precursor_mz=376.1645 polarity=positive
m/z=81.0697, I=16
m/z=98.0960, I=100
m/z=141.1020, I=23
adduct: [M+H]+
neutral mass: 375.1570
formula: C17H21F4N3O2
fragments: 141.1020 C7H13N2O+, 98.0960 C6H12N+, 81.0697 C6H9+
smiles: CC(=O)NCC1CCN(C(=O)NCc2ccc(F)cc2C(F)(F)F)CC1
instrument: Orbitrap ID-X
collision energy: NCE 60%
